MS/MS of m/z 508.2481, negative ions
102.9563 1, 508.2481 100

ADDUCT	[M-H]-
FORMULA	C26H35N7O2S
PRECURSOR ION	C26H34N7O2S-
INSTRUMENT	Orbitrap ID-X
COLLISION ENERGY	NCE 20%
